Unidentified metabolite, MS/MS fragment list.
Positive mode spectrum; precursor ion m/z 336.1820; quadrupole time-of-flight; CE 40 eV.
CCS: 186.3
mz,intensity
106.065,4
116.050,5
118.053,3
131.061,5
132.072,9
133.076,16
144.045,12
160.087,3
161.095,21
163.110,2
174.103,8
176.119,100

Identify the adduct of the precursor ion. [M+H]+. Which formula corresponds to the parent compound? C19H21N5O. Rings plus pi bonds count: 12. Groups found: amide; aniline nitrogen; nitrile; benzene ring; pyrrolidine. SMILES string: Cc1cc(C#N)ccc1C(=O)N1CCCC1c1ccc(N(C)C)nn1.
